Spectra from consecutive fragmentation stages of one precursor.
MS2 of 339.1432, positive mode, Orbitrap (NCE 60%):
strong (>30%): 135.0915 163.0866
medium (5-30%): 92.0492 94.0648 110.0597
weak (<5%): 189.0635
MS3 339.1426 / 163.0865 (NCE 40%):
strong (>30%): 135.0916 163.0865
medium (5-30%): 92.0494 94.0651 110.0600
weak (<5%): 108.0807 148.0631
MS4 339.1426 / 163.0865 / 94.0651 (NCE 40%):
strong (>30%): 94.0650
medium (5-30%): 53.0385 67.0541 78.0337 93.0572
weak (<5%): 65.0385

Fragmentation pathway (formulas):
C16H18F3N4O+, minus C7H7F3N2 gives C9H11N2O+, minus C3H3NO gives C6H8N+
{"adduct": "[M+H]+", "formula": "C16H17F3N4O", "smiles": "Cc1cccc(N(C)C(=O)Cn2nc(C(F)(F)F)c3c2CCC3)n1"}
